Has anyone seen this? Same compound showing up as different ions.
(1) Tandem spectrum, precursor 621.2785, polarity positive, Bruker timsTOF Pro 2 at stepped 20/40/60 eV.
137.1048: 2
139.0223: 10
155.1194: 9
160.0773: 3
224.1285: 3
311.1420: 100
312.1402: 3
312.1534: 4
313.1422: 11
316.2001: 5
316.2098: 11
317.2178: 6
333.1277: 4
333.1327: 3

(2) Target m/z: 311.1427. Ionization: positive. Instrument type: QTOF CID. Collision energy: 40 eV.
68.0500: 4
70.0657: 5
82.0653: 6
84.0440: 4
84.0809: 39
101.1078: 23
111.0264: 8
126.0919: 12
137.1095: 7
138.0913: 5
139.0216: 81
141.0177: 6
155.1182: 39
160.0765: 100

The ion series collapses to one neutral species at 310.1356 from 621.2785 as [2M+H]+, 310.1354 from 311.1427 as [M+H]+.
1. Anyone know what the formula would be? C15H22N2O3S
2. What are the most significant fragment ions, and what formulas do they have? from the [M+H]+ precursor, 155.1182 C8H15N2O+, 139.0216 C7H7OS+, 126.0919 C7H12NO+, 101.1078 C5H13N2+, 84.0809 C5H10N+
3. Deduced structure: C1(CN)CCN(C(=O)CCS(=O)(=O)c2ccc(C)cc2)C1
